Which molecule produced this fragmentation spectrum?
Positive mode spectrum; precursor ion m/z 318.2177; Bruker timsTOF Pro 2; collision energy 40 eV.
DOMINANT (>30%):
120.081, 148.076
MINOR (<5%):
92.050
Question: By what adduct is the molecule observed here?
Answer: [M+H]+
Question: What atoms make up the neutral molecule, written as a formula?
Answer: C18H27N3O2
Question: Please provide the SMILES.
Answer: CCN(CC)C(=O)C1CCCN1C(=O)CCCc1ccccn1
